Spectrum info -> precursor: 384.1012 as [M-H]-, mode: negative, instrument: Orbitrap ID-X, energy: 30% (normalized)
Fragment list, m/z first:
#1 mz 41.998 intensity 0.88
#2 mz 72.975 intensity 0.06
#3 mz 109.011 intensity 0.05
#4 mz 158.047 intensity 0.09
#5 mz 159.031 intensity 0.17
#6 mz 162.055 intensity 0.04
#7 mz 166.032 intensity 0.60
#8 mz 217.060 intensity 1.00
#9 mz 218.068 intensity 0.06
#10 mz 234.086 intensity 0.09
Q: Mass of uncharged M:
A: 385.1096
Q: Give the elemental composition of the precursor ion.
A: C19H18N3O4S-
Q: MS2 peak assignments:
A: 217.060 C11H9N2O3-; 166.032 C8H8NOS-; 41.998 CNO-
Q: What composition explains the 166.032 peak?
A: C8H8NOS-
Q: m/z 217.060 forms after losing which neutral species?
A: C8H9NOS
Q: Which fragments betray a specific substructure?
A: 41.998 = cyanate
Q: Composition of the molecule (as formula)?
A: C19H19N3O4S
Q: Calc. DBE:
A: 12
Q: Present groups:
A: amide; lactam; methoxy; thioether; benzene ring; piperazine
Q: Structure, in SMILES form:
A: COc1cccc(N2CC(=O)N(NC(=O)CSc3ccccc3)CC2=O)c1
